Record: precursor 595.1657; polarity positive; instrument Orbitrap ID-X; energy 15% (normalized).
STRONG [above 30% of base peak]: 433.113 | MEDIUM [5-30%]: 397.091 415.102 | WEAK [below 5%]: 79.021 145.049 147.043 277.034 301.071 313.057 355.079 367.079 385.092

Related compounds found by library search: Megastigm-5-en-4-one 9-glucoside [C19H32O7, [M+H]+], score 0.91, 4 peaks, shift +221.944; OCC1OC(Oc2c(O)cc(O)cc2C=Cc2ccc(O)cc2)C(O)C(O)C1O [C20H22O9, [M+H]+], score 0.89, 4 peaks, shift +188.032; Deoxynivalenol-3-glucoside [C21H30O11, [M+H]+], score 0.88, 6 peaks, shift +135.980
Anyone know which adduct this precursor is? [M+H-H2O]+
Determine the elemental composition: C27H32O16
Any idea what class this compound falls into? Organooxygen compounds / Carbohydrates and carbohydrate conjugates
How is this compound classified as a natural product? Shikimates and Phenylpropanoids / Flavonoids
Assigned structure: O=C1C(=C(O)C=Cc2ccc(O)cc2)C(O)=C(C2OC(CO)C(O)C(O)C2O)C(=O)C1(O)C1OC(CO)C(O)C(O)C1O
Name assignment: Hydroxysafflor Yellow A
